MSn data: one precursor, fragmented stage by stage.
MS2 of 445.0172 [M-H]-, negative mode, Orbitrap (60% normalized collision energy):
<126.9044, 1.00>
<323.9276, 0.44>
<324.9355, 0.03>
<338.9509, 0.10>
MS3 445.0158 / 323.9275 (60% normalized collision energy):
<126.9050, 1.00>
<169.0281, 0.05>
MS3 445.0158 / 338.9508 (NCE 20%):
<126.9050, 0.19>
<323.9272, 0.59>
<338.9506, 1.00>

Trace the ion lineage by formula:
C18H14IN4O2-, minus C8H11N gives C10H3IN3O2-
C18H14IN4O2-, minus C7H8N gives C11H6IN3O2-
formula: C18H15IN4O2
smiles: c1(OC)cc2c(cc1I)ncc1[nH]c(=O)n(C(C)c3ccccn3)c12
name: (R)-7-iodo-8-methoxy-1-(1-(pyridin-2-yl)ethyl)-1H-imidazo[4,5-c]quinolin-2(3H)-one
